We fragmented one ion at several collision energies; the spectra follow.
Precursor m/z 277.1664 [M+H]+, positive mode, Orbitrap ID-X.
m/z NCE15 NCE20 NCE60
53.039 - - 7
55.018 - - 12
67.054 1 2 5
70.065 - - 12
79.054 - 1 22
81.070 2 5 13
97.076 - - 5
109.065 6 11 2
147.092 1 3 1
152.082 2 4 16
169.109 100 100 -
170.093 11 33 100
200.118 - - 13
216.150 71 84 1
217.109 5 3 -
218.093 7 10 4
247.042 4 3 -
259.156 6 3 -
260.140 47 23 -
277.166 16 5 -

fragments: 260.140 C14H18N3O2+, 218.093 C11H12N3O2+, 216.150 C13H18N3+, 200.118 C12H14N3+, 169.109 C7H13N4O+, 152.082 C7H10N3O+, 109.065 C7H9O+, 81.070 C6H9+
formula: C14H20N4O2
smiles: CC#CCCCC(=O)Nc1c(C(N)=O)n[nH]c1C(C)C
